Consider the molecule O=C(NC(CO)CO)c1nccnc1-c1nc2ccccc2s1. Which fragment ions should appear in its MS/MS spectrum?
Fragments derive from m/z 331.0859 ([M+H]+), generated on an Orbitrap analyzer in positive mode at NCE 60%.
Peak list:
│ peak_mz │ int │ Annotation │
│ 240.023 │ 0.06 │ C12H6N3OS+ │
│ 239.039 │ 0.15 │ C12H7N4S+ │
│ 214.044 │ 0.13 │ C11H8N3S+ │
│ 212.028 │ 1.00 │ C11H6N3S+ │
│ 186.012 │ 0.03 │  │
│ 185.017 │ 0.91 │  │
│ 176.017 │ 0.03 │  │
│ 161.017 │ 0.03 │  │
│ 158.006 │ 0.02 │  │
